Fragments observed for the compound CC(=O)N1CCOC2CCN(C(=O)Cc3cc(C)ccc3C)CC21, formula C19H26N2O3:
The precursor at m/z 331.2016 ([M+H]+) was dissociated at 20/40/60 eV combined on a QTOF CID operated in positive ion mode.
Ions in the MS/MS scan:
82.0655   8 (C5H8N+)
119.0861   54 (C9H11+)
143.1183   12 (C7H15N2O+)
185.1293   100 (C9H17N2O2+)
289.1924   14 (C17H25N2O2+)
331.2027   51 (C19H27N2O3+)
CCS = 179.7
